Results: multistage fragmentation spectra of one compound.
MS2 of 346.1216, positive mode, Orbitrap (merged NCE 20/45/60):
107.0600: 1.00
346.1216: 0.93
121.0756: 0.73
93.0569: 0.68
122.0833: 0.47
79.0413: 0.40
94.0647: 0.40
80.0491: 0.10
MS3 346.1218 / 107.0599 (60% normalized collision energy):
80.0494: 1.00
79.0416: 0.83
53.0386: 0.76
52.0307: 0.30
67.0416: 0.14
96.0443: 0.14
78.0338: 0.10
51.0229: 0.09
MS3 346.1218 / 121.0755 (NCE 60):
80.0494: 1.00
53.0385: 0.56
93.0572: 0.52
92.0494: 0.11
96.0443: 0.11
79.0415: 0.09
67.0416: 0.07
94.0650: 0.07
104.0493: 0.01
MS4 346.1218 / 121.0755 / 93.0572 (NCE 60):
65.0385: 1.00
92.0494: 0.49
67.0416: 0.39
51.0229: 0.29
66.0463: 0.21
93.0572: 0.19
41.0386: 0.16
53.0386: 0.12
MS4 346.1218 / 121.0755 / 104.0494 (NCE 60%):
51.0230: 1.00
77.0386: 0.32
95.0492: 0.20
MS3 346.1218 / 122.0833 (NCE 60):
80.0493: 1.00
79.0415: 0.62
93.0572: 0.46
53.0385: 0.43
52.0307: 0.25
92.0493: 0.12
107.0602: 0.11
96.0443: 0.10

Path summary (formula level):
C17H20N3O3S+, minus C11H13NO3S gives C6H7N2+
C17H20N3O3S+, minus C10H11NO3S gives C7H9N2+, minus CH2N gives C6H7N+
C17H20N3O3S+, minus C10H11NO3S gives C7H9N2+, minus H3N gives C7H6N+
C17H20N3O3S+, minus C10H10NO3S gives C7H10N2+
adduct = [M+H]+
formula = C17H19N3O3S
smiles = c12ccc(S(=O)(=O)N(C)Cc3cccnc3)cc1CCCC(=O)N2
